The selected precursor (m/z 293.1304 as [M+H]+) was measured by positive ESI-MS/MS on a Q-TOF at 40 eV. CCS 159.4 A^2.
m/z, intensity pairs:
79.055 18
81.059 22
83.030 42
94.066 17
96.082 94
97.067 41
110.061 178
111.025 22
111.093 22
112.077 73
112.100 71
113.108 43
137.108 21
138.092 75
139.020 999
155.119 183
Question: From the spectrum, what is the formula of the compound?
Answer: C15H17FN2O3
Question: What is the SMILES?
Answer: Cc1noc(C)c1CCCNC(=O)c1c(O)cccc1F
Question: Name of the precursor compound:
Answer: N-[3-(3,5-dimethyl-1,2-oxazol-4-yl)propyl]-2-fluoro-6-hydroxybenzamide
